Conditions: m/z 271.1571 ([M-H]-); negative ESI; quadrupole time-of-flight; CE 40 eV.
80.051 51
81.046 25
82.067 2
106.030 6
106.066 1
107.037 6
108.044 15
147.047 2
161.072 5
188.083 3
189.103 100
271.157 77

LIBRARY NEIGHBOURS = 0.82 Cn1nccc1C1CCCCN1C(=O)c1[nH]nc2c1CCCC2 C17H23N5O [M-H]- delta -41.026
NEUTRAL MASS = 272.1637
FORMULA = C15H20N4O
RDBE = 8
SMILES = c1(C(=O)N2CCCCC2c2ccnn2C)c[nH]cc1C
